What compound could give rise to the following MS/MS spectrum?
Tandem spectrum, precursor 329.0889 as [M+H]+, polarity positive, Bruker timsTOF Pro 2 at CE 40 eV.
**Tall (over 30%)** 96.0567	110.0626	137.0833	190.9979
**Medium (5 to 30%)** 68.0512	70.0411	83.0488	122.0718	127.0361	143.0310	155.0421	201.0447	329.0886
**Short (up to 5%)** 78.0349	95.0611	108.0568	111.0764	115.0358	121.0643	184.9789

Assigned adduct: [M+H]+. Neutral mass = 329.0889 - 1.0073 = 328.0816 Da.
Formula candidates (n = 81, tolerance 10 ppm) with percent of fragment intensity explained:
C10H15F3N4O3S -0.2 ppm, 99%
C12H13FN4O6 -0.9 ppm, 95%
C11H19F2N2O3PS -1.8 ppm, 99%
C13H14F2N4O2S +3.3 ppm, 99%
Coverage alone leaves C13H14F2N4O2S and C10H15F3N4O3S tied. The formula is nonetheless C13H14F2N4O2S (+3.3 ppm, RDBE 8).
Annotated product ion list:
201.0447 C6H9N4O2S+, loss of C7H6F2
190.9979 C7H5F2O2S+, loss of C6H10N4
127.0361 C7H5F2+, loss of C6H10N4O2S
122.0718 C6H8N3+, loss of C7H7F2NO2S
115.0358 C6H5F2+, loss of C7H10N4O2S
70.0411 C2H4N3+, loss of C11H11F2NO2S
68.0512 C4H6N+, loss of C9H9F2N3O2S
For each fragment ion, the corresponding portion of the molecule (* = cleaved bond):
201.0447 *S(=O)(=O)N1CCC(c2nnc[nH]2)C1
190.9979 *S(=O)(=O)c1cc(F)c(C)cc1F
127.0361 *c1cc(F)c(C)cc1F
122.0718 *CCC(C*)c1nnc[nH]1
So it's Cc1cc(F)c(S(=O)(=O)N2CCC(c3nnc[nH]3)C2)cc1F, which fits C13H14F2N4O2S.
